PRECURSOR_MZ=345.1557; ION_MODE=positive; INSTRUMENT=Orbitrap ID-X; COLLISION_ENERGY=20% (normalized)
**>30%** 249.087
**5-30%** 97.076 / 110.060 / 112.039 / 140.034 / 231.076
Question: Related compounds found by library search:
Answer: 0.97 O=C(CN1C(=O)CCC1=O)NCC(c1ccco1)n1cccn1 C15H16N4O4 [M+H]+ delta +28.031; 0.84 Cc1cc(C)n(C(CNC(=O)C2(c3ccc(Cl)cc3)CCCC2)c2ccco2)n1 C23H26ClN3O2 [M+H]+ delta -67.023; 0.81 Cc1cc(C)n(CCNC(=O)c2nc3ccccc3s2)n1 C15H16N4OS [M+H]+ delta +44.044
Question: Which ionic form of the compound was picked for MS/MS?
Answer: [M+H]+
Question: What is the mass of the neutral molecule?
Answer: 344.1485
Question: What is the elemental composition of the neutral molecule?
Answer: C17H20N4O4
Question: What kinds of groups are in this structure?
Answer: amide, imide, furan, pyrazole
Question: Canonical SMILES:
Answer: Cc1cc(C)nn1C(CNC(=O)CN1C(=O)CCC1=O)c1ccco1
